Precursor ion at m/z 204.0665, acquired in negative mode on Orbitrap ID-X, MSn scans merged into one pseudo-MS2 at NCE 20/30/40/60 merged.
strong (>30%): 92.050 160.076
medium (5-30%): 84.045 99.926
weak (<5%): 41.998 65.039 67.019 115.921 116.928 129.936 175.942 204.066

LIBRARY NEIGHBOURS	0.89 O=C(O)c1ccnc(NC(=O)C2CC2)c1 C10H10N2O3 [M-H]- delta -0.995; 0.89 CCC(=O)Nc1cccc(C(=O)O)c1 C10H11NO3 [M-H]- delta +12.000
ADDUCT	[M-H]-
FORMULA	C11H11NO3
GROUPS	carboxylic acid, amide, benzene ring
SMILES	c1ccc(NC(=O)C2CC2)cc1C(=O)O
